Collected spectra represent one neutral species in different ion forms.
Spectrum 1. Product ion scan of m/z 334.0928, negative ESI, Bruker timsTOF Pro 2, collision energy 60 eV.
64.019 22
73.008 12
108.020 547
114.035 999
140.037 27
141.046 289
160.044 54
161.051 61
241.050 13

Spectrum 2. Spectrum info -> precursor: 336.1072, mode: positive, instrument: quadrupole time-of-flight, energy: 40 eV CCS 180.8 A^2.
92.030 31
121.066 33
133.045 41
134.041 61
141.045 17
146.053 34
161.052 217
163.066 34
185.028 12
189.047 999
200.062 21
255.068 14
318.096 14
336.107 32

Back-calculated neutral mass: 335.1001 from 334.0928 as [M-H]-, 335.0999 from 336.1072 as [M+H]+.
FORMULA	C15H12F3N5O
FRAGMENTS	from the [M-H]- precursor, 161.051 C9H6FN2-, 141.046 C9H5N2-, 108.020 C4H2N3O-
SMILES	O=C(Nc1cnn(CC(F)F)c1)c1ccc(-n2cccn2)c(F)c1
